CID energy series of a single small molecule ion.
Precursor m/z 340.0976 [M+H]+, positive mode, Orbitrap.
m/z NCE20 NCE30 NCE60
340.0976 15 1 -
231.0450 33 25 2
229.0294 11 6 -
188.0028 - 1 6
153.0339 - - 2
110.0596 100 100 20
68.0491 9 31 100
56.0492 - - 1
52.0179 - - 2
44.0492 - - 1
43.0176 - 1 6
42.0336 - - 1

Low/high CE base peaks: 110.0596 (C6H8NO+) / 68.0491 (C4H6N+).
fragments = 231.0450 C10H13Cl2N2+, 229.0294 C10H11Cl2N2+, 110.0596 C6H8NO+, 68.0491 C4H6N+
formula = C16H19Cl2N3O
smiles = c1cc(Cl)c(Cl)c(N2CCN(Cc3c(C)noc3C)CC2)c1
